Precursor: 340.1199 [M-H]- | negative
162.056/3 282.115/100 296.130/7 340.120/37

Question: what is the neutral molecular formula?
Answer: C19H19NO5
Question: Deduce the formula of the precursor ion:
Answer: C19H18NO5-
Question: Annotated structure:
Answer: O=C(O)COc1ccc(CCNC(=O)C2Cc3ccccc3O2)cc1
Question: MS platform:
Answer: Bruker timsTOF Pro 2
Question: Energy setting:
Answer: 20 eV
Question: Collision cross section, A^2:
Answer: 178.1
